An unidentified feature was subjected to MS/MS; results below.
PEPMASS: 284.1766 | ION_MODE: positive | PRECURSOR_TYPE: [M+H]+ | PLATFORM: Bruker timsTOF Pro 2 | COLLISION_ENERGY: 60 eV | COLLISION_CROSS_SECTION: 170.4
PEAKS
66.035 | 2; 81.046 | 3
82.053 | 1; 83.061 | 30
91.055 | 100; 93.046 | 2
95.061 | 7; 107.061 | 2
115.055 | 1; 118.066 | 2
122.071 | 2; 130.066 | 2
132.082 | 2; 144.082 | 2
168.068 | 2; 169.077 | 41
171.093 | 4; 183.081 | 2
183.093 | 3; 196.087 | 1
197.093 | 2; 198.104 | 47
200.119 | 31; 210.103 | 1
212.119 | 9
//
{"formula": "C17H21N3O", "smiles": "CN(CC1CCOC1)c1ccnc(Cc2ccccc2)n1"}
